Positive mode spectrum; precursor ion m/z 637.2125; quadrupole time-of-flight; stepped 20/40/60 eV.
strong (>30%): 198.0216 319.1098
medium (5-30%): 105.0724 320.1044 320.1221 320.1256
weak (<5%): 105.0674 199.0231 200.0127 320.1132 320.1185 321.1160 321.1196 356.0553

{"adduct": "[2M+H]+", "neutral_mass": "318.1038", "formula": "C16H18N2O3S", "precursor_ion": "C32H37N4O6S2+", "fragments": "198.0216 C8H8NO3S+", "smiles": "CS(=O)(=O)Nc1ccc(C(=O)NCCc2ccccc2)cc1", "name": "4-methanesulfonamido-N-(2-phenylethyl)benzamide"}
